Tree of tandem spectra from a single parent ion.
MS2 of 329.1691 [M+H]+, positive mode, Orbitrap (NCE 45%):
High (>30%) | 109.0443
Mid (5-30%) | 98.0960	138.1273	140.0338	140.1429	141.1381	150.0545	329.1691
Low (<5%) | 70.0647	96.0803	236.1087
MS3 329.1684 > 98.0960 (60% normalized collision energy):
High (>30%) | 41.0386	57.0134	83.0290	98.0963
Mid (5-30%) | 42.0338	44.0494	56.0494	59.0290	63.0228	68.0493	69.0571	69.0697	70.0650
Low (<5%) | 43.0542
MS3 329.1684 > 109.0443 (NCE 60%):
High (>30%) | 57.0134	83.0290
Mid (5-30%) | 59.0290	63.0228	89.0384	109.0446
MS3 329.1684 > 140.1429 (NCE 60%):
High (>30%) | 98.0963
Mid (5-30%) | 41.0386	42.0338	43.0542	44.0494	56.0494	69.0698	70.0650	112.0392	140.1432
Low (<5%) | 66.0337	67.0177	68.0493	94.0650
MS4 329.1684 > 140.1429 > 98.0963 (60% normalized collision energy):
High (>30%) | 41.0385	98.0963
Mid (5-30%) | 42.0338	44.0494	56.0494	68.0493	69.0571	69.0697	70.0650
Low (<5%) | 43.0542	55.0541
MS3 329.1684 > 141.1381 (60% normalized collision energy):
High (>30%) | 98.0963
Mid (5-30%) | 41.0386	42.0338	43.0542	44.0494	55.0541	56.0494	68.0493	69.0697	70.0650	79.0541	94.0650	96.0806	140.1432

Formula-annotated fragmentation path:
C16H26FN2O2S+ -(C10H14FNO2S)-> C6H12N+
C16H26FN2O2S+ -(C9H20N2O2S)-> C7H6F+
C16H26FN2O2S+ -(C7H8FNO2S)-> C9H18N+ -(C3H6)-> C6H12N+
C16H26FN2O2S+ -(C8H9FO2S)-> C8H17N2+
Which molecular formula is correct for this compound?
C16H25FN2O2S
Propose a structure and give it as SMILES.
CC(C)N1CCC(CNS(=O)(=O)Cc2ccc(F)cc2)CC1
